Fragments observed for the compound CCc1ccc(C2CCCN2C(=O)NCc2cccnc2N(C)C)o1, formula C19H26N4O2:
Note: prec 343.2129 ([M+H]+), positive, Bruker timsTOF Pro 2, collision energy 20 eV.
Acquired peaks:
<pre>
123.0920 -> 21 C7H11N2+
135.0920 -> 36 C8H11N2+
149.0966 -> 4 C10H13O+
166.1233 -> 31 C10H16NO+
178.0983 -> 100 C9H12N3O+
192.1026 -> 3 C11H14NO2+
343.2136 -> 9 C19H27N4O2+
</pre>
